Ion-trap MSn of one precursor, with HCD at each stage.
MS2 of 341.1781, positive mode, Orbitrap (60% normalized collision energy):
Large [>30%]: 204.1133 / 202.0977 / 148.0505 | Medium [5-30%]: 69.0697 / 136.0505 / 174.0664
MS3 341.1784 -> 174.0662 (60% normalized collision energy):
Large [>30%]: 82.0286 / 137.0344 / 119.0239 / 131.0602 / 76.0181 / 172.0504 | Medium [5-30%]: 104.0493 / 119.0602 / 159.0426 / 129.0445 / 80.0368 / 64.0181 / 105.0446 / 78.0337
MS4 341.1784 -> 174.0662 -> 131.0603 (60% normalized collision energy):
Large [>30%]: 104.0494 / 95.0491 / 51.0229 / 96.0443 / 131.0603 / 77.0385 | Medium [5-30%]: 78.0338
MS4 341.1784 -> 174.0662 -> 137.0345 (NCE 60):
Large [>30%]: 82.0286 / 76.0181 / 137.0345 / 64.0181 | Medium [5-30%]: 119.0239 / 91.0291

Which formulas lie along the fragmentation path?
C16H23F2N4O2+ -(C7H15F2NO)-> C9H8N3O+ -(CHNO)-> C8H7N2+
Question: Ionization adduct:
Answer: [M+H]+
Question: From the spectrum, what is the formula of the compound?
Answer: C16H22F2N4O2
Question: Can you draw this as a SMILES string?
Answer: O=C(Nc1ccc(N2CCCCC2)nc1)N1CCOCC(F)(F)C1
